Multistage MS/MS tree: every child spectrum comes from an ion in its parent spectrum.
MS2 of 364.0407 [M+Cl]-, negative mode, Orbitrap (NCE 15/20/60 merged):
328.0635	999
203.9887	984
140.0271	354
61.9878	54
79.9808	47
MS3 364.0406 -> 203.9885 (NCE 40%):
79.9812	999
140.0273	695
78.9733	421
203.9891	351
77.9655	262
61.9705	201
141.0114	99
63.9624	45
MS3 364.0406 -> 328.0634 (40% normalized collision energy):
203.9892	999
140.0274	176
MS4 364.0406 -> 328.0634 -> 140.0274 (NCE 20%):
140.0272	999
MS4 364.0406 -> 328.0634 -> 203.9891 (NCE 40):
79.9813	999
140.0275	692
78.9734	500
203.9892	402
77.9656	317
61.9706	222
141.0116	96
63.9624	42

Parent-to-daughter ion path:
C12H16Cl2N5O2S- -(ClH)-> C12H15ClN5O2S- -(C5H8N4)-> C7H7ClNO2S-
{"formula": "C12H16ClN5O2S", "smiles": "C(NS(=O)(=O)c1ccc(Cl)c(C)c1)c1nc(N(C)C)n[nH]1"}
